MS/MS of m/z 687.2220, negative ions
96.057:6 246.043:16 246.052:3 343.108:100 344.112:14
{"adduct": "[2M-H]-", "formula": "C16H17ClN6O", "groups": "amide, benzene ring, pyrazole, aryl chloride", "smiles": "CCc1nncn1CCNC(=O)c1cc(-c2ccccc2Cl)[nH]n1", "instrument": "Bruker timsTOF Pro 2", "collision_energy": "40 eV", "ccs": "266.2"}
